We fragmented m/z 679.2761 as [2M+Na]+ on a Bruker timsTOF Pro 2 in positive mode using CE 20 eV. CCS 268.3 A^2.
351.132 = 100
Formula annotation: C18H20N2O4
Best-matching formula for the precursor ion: C36H40N4NaO8+
Give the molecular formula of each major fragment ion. 351.132 C18H20N2NaO4+
